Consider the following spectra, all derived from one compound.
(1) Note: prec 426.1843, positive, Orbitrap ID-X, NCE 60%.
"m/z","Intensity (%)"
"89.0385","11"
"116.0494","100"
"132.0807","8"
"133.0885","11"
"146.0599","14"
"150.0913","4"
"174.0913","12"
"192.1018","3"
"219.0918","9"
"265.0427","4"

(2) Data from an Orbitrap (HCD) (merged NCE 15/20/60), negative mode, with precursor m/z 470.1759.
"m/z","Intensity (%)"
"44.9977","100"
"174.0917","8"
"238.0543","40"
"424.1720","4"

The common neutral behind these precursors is 425.1770 from 426.1843 as [M+H]+; 425.1777 from 470.1759 as [M+HCOO]-.
Formula: C23H27N3O3S
Dominant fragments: from the [M+H]+ precursor, 174.0913 C11H12NO+, 146.0599 C9H8NO+, 133.0885 C9H11N+, 116.0494 C8H6N+, 89.0385 C7H5+
Propose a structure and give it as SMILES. CC(=O)N1CCCc2ccc(S(=O)(=O)N(Cc3ccc(C#N)cc3)CC(C)C)cc21
